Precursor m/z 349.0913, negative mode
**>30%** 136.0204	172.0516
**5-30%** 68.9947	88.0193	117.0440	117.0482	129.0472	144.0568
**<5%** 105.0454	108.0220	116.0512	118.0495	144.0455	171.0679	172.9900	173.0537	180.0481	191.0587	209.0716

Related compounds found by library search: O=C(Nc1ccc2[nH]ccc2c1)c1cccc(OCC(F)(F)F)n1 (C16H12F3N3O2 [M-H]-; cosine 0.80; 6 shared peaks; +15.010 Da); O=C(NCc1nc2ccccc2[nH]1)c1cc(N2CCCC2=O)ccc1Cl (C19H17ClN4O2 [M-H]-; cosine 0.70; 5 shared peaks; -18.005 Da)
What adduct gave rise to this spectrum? [M-H]-
Molecular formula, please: C16H13F3N4O2
Interpreted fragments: 172.0516 C9H6N3O-, 144.0568 C8H6N3-, 136.0204 C7H3FNO-, 117.0440 C7H5N2-, 88.0193 C6H2N-
Propose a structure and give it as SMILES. Cc1cc2cn[nH]c2cc1NC(=O)c1cccc(OCC(F)(F)F)n1
Instrument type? Bruker timsTOF Pro 2
Energy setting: 60 eV
Collision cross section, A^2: 266.7
